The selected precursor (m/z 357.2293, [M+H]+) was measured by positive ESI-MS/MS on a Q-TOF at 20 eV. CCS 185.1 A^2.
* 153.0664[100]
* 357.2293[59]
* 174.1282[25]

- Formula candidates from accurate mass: C20H28N4O2 (+2.2 ppm), C14H33ClN4O4 (+8.4 ppm), C10H32N10S2 (-9.2 ppm); 35 CHNOPSFCl formulas within 10 ppm
- Which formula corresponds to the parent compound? C20H28N4O2
- Looking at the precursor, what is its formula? C20H29N4O2+
- Which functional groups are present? amide; methoxy; tertiary amine; benzene ring; piperidine; pyrazole
- Structure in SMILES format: COc1c(C(=O)N(C)C2CCN(Cc3ccccc3)CC2)c(C)nn1C
